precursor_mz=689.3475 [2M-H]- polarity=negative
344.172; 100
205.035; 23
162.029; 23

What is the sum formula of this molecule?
C15H22F3N5O
Structure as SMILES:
N(C(=O)N1CCC(C2CCCC2)C1)C(C)c1nnc(C(F)(F)F)[nH]1
MS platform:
Bruker timsTOF Pro 2
Which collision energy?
stepped 20/40/60 eV
CCS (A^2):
243.5
